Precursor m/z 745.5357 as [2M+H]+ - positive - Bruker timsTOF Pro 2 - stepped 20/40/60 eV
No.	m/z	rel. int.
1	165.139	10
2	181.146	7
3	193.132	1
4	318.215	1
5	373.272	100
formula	C20H32N6O
fragments	373.272 C20H33N6O+; 181.146 C9H17N4+; 165.139 C10H17N2+
smiles	CCc1nc(C2CCN(C(=O)Cc3c(C)nn(CC(C)C)c3C)CC2)n[nH]1
